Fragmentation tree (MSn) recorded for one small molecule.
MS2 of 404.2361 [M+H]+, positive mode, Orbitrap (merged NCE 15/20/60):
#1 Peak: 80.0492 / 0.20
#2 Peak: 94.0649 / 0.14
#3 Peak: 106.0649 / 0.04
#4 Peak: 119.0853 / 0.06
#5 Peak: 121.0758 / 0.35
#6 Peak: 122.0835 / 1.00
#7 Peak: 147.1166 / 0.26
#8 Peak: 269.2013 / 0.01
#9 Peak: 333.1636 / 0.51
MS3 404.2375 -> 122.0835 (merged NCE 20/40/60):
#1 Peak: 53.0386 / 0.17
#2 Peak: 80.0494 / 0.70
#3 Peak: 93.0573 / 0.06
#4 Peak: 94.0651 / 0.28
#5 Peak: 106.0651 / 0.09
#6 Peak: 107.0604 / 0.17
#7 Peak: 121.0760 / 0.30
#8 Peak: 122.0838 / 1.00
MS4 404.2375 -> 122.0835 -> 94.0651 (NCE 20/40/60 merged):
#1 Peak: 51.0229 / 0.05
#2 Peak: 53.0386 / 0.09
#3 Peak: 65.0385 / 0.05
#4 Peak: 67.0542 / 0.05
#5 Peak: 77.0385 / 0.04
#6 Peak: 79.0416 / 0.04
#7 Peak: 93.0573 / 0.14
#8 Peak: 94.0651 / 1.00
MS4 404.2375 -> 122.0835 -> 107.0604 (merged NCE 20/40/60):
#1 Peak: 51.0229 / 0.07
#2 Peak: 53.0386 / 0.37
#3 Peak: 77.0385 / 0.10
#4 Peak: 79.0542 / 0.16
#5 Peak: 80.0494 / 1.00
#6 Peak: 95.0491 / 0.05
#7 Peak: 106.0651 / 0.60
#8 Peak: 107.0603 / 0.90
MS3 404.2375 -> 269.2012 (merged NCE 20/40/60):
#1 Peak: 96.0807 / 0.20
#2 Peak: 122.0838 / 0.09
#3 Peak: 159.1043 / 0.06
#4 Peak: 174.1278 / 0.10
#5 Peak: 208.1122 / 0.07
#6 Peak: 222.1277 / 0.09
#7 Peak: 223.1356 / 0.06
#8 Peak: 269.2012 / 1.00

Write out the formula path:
C22H34N3O2S+ -(C15H24NO2S)-> C7H10N2+ -(CH2N)-> C6H8N+
C22H34N3O2S+ -(C15H24NO2S)-> C7H10N2+ -(CH3)-> C6H7N2+
formula: C22H33N3O2S
smiles: Cc1c(C)c(C)c(S(=O)(=O)NCC(c2cccn2C)N2CCCC2)c(C)c1C
